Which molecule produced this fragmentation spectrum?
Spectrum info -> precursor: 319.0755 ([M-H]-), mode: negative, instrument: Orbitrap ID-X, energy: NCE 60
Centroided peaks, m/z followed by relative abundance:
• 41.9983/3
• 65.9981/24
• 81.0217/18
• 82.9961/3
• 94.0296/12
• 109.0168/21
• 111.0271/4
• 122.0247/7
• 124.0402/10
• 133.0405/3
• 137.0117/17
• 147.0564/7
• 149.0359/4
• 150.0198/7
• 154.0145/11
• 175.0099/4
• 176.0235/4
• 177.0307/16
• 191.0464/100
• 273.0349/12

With [M-H]- as the ion type, we get M = 319.0755 + 1.0073 = 320.0828.
Within 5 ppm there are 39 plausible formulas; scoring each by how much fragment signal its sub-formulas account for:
C15H16N2O4S -0.9 ppm, 100%
C10H17ClN6O2S +1.7 ppm, 96%
C12H17FN2O5S -4.5 ppm, 100%
Result: C15H16N2O4S (-0.9 ppm, RDBE 9). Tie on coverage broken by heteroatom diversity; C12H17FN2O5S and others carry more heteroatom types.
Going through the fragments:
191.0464 C9H7N2O3-, loss of C6H8OS
137.0117 C6H3NO3-, loss of C9H12NOS
109.0168 C5H3NO2-, loss of C10H12NO2S
81.0217 C4H3NO-, loss of C11H12NO3S
65.9981 C3NO-, loss of C12H15NO3S
Cleavage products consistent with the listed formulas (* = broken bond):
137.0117 *Oc1cc(=O)[nH]cc1C(*)=O
109.0168 *Oc1cc(=O)[nH]cc1*
Confirmed: COc1cc(=O)[nH]cc1C(=O)N1CCOC(c2ccsc2)C1 (C15H16N2O4S).
